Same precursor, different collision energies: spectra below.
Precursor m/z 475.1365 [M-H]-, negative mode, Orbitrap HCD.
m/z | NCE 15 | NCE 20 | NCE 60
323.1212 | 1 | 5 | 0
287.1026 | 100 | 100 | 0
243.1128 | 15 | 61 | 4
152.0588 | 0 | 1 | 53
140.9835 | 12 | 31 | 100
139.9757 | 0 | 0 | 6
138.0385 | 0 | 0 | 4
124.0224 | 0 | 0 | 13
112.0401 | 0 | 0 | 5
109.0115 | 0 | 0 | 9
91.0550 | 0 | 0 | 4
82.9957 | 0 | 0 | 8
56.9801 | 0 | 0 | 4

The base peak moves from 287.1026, C15H15N2O4-, at the lowest energy to 140.9835, C6H5S2-, at the highest.
Which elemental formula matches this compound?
C23H28N2O5S2
Assigned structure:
O(CC)C(=O)C(CCc1ccccc1)NC1CSC(c2cccs2)CN(CC(=O)O)C1=O
Which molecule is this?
Temocapril
